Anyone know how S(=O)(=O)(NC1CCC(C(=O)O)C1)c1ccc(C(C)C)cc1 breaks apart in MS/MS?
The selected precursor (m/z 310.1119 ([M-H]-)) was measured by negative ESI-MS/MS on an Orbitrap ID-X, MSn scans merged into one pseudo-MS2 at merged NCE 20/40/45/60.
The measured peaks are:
# LARGE, above 30% of base peak
78.9733, 134.0975, 198.0594
# MEDIUM, 5-30%
61.9705, 63.9623, 77.9655, 79.9811, 118.0663, 182.0281, 266.1219, 310.1122
# SMALL, below 5%
64.9701, 135.0816, 183.0359
